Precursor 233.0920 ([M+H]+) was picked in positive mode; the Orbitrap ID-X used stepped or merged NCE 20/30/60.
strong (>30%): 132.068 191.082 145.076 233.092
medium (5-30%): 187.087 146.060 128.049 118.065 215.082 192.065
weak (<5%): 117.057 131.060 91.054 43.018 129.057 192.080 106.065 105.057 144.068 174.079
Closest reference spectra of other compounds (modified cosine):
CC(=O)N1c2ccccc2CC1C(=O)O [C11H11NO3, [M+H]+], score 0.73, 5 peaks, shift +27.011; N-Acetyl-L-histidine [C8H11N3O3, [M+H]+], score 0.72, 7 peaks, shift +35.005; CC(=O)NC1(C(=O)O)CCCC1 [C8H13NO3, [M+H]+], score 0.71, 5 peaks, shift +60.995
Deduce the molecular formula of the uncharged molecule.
C12H12N2O3
Assigned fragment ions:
215.082 C12H11N2O2+, 191.082 C10H11N2O2+, 187.087 C11H11N2O+, 146.060 C9H8NO+, 145.076 C9H9N2+, 132.068 C8H8N2+, 128.049 C9H6N+, 118.065 C8H8N+
What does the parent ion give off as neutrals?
H2O (water) to 215.082, C2H2O (ketene) to 191.082, CH2O2 (formic acid (or H2O + CO)) to 187.087
Q: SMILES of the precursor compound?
CC(=O)Nc1cccc2c1ccn2CC(=O)O
What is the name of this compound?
2-(4-acetamido-1H-indol-1-yl)acetic acid
